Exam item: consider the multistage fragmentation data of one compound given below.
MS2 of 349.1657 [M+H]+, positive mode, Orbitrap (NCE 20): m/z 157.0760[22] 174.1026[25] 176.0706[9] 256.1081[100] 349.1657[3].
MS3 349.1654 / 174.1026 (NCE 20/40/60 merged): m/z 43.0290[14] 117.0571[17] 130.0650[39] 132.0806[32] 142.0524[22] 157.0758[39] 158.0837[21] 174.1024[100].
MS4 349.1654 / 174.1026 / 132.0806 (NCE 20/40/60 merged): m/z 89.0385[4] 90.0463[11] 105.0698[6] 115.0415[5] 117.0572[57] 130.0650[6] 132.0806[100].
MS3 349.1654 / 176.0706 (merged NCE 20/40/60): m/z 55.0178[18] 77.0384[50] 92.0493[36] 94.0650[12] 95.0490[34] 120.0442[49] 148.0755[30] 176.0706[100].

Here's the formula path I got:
C20H21N4O2+, minus C10H9NO2 gives C10H12N3+, minus CH2N2 gives C9H10N+
C20H21N4O2+, minus C10H11N3 gives C10H10NO2+
{"formula": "C20H20N4O2", "smiles": "Cc1[nH]c2ccccc2c1C=NNC(=O)CCC(=O)Nc1ccccc1", "name": "4-{2-[(2-methyl-1H-indol-3-yl)methylene]hydrazino}-4-oxo-N-phenylbutanamide"}
